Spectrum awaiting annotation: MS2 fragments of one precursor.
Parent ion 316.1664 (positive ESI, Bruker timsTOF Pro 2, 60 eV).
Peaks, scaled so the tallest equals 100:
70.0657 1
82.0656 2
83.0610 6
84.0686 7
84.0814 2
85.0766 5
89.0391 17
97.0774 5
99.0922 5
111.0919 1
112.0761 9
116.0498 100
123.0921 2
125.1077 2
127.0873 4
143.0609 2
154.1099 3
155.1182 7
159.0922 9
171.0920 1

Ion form [M+H]+; neutral M computed as 316.1664 - 1.0073 = 315.1591.
For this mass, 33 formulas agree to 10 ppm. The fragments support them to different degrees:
C17H21N3O3 +2.6 ppm, 96%
C11H22N7O2P +5.9 ppm, 96%
C10H18FN9O2 +7.5 ppm, 95%
Parsimony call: C17H21N3O3 (+2.6 ppm, RDBE 9) beats C11H22N7O2P, which covers the fragments equally but needs more heteroatom kinds.
Observed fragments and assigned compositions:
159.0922 C10H11N2+, loss of C7H11NO3
155.1182 C8H15N2O+, loss of C9H7NO2
116.0498 C8H6N+, loss of C9H16N2O3
112.0761 C6H10NO+, loss of C11H12N2O2
89.0391 C7H5+, loss of C10H17N3O3
For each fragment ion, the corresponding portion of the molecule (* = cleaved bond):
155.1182 *N1CCN(C2(*)CCOC2)CC1
116.0498 *Cc1cccc(C#N)c1
89.0391 *Cc1cccc(*)c1
This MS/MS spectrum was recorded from N#Cc1cccc(CN2CCN(C3(C(=O)O)CCOC3)CC2)c1, which has the formula C17H21N3O3.
Chiral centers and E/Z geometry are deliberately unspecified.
